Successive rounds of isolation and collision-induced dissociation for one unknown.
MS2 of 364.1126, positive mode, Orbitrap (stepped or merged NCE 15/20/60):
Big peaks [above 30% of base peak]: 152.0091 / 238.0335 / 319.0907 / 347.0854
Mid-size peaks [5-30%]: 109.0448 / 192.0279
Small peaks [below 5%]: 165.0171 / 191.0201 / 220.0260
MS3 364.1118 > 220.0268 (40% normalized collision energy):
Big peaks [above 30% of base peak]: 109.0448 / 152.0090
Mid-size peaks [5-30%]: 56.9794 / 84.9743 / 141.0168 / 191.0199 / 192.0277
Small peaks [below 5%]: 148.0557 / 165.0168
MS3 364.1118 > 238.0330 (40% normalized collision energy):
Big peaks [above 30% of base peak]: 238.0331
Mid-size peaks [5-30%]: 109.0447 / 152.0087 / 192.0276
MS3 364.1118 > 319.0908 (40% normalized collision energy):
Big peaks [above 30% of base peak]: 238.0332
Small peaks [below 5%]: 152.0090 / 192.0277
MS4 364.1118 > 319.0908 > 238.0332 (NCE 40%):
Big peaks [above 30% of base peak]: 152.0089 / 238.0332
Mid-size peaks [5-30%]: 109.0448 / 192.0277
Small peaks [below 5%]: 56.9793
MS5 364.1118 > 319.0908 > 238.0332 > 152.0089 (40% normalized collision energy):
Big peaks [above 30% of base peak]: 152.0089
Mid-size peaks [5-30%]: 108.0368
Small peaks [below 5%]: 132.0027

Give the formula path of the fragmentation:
C17H19FN3O3S+ -(CH3NO)-> C16H16FN2O2S+
adduct	[M+H]+
formula	C17H18FN3O3S
smiles	CC1OCCN(C(=O)c2csc(Cc3ccccc3F)n2)C1C(N)=O
